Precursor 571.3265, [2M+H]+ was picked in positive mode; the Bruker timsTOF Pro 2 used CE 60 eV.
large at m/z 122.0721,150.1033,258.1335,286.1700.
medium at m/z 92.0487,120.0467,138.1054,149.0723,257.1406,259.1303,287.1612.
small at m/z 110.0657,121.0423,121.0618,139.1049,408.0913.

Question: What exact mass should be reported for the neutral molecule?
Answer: 285.1590
Question: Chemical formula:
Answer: C15H19N5O
Question: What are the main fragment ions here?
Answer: 258.1335 C13H16N5O+, 257.1406 C14H17N4O+, 150.1033 C8H12N3+, 149.0723 C8H9N2O+, 122.0721 C6H8N3+
Question: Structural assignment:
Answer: c1(C)cncc(C(=O)NCc2nnc(C3CCC3)n2C)c1
Question: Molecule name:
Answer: N-[(5-cyclobutyl-4-methyl-4H-1,2,4-triazol-3-yl)methyl]-5-methylpyridine-3-carboxamide
